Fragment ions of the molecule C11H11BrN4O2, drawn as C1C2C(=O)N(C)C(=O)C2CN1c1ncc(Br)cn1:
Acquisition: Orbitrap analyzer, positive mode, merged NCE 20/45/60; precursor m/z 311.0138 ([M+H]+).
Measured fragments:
strong (>30%): 311.0138 [C11H12BrN4O2+] 185.9661 [C5H5BrN3+]
medium (5-30%): 138.0549 [C7H8NO2+] 223.9821 [C8H7BrN3+] 126.0548 [C6H8NO2+] 173.9662 [C4H5BrN3+] 58.0286 [C2H4NO+]
weak (<5%): 107.0476 [C5H5N3+] 110.0599 [C6H8NO+] 158.9552 [C4H4BrN2+] 98.0599 [C5H8NO+]
